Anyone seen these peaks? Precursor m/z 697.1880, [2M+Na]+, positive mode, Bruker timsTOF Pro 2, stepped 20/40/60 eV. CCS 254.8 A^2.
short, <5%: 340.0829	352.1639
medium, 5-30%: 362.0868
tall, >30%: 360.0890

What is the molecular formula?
C16H17ClFN3O2
